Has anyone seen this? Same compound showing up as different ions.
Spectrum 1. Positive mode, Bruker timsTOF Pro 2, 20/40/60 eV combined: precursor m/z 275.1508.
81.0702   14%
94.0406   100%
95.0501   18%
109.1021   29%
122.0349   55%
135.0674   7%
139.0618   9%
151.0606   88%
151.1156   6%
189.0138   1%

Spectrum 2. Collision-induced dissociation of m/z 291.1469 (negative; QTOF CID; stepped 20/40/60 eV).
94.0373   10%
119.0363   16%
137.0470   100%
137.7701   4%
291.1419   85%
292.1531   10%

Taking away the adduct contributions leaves 292.1541 from 275.1508 as [M+H-H2O]+, 292.1542 from 291.1469 as [M-H]-.
FORMULA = C14H20N4O3
FRAGMENTS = from the [M+H-H2O]+ precursor, 151.0606 C6H7N4O+; 122.0349 C5H4N3O+; 109.1021 C8H13+; 95.0501 C6H7O+; 94.0406 C4H4N3+
SMILES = Nc1nccnc1C(=O)NCC(C(=O)O)C1CCCCC1
